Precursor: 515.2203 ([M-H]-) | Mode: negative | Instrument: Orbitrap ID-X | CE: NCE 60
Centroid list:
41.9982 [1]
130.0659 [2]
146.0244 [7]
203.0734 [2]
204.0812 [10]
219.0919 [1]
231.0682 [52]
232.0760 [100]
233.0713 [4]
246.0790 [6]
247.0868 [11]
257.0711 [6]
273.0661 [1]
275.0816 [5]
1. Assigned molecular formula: C31H28N6O2
2. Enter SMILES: Cn1cnc(Cn2ccc3ccc(CNCc4[nH]c5ccccc5c4C4NC(=O)c5ccc(O)cc54)cc32)c1
